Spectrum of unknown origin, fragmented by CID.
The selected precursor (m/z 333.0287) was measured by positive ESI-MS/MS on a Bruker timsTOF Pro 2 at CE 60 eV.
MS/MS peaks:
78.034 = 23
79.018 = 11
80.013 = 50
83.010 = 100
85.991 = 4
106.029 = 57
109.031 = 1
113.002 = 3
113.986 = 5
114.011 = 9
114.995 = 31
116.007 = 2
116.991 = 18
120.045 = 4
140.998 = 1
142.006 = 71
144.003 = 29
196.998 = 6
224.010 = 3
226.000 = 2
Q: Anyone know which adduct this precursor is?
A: [M+H]+
Q: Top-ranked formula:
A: C10H12ClF3N2O3S
Q: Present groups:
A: aniline nitrogen, sulfonamide, benzene ring, trifluoromethyl, aryl chloride
Q: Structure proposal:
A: CN(C)S(=O)(=O)Nc1ccc(OCC(F)(F)F)c(Cl)c1
